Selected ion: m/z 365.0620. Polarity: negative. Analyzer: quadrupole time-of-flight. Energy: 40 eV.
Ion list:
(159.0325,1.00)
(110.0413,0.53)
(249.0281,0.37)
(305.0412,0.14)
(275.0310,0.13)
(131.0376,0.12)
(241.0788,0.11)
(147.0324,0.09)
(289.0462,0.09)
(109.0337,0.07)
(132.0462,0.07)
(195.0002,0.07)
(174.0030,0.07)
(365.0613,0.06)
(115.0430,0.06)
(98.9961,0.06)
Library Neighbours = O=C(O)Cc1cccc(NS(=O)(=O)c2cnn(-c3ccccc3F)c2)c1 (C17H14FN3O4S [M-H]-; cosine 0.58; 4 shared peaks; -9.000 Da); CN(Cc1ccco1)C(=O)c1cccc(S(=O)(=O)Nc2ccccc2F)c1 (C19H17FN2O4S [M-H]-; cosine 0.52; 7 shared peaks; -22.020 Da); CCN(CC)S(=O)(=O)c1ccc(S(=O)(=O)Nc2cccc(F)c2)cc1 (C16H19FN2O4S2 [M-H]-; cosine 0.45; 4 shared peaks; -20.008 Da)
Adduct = [M-H]-
Candidate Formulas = C16H15FN2O5S (+1.9 ppm), C9H20Cl2N4O7 (-4.4 ppm), C13H17ClF2N4O2S (-9.8 ppm); 162 CHNOPSFCl formulas within 10 ppm
Formula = C16H15FN2O5S
Rdbe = 10
Smiles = O=S(=O)(Nc1ccc(F)cc1)c1cccc(C(=O)NCC(=O)OC)c1
